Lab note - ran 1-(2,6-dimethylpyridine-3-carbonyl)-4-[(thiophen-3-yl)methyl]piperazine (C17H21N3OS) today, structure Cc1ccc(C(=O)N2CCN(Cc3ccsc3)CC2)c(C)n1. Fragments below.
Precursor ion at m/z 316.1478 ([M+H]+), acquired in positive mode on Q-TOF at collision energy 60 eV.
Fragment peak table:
Peak m/z;Int.
106.065;100
97.011;93
77.039;39
79.054;36
108.081;14
136.076;14
134.061;12
Collision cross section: 182.8
